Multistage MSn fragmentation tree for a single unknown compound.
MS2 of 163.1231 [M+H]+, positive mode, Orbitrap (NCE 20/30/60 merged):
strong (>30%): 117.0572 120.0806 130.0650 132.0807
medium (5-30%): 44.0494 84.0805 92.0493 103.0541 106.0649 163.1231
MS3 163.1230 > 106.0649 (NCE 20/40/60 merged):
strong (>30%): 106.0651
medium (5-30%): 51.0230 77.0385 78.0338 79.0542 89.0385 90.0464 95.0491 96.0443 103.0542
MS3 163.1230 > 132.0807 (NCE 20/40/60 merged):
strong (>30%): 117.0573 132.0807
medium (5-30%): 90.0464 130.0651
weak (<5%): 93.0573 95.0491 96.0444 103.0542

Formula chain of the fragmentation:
C10H15N2+ -(C3H7N)-> C7H8N+
C10H15N2+ -(CH5N)-> C9H10N+
- Which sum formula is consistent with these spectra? C10H14N2
- Connectivity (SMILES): CNCCC=Cc1cccnc1
- What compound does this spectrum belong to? Metanicotine
